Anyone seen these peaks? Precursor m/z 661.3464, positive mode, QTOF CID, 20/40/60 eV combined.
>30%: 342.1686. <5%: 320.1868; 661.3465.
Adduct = [2M+Na]+
Formula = C18H25NO4
Precursor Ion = C36H50N2NaO8+
